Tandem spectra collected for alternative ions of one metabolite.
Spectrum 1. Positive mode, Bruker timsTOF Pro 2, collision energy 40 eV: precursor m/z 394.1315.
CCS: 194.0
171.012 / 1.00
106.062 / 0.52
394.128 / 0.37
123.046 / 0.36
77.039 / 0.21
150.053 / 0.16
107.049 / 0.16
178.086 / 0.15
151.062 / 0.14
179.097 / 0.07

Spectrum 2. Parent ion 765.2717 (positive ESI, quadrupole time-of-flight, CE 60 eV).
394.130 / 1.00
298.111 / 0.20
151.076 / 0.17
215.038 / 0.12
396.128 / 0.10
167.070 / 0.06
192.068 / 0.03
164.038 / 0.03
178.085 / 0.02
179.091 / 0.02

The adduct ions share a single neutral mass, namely 371.1423 from 394.1315 as [M+Na]+; 371.1412 from 765.2717 as [2M+Na]+.
Q: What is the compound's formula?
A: C17H25NO6S
Q: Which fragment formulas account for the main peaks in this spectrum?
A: from the [M+Na]+ precursor, 171.012 C7H7O3S+; 150.053 C6H9NNaO2+; 107.049 C7H7O+; 106.062 C5H9NNa+; 77.039 C6H5+
Q: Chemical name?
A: ethyl 1-(4,5-dimethoxy-2-methylbenzenesulfonyl)piperidine-2-carboxylate
Q: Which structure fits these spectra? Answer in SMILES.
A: C(=O)(OCC)C1CCCCN1S(=O)(=O)c1cc(OC)c(OC)cc1C
